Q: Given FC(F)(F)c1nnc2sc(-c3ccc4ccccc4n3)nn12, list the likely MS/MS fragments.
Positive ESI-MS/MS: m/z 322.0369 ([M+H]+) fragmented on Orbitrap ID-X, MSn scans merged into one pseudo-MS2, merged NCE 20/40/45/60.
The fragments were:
质荷比 | 相对强度 | 归属
---: | ---: | ---:
51.023 | 240 | 
75.023 | 404 | 
77.038 | 185 | C6H5+
91.054 | 43 | 
95.049 | 111 | 
101.038 | 77 | 
119.049 | 86 | 
128.049 | 885 | 
129.045 | 203 | 
130.040 | 39 | 
146.060 | 1000 | 
322.036 | 601 | 
